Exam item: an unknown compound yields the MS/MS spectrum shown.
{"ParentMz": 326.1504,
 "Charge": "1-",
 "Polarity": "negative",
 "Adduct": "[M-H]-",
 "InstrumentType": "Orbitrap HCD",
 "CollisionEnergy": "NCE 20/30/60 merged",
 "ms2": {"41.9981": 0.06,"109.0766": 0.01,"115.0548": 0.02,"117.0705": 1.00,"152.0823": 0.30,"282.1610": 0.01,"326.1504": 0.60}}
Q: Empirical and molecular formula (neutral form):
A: C18H21N3O3
Q: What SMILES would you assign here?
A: CC(C)n1ccc(C(=O)N2CC(C(=O)O)C(c3ccccc3)C2)n1
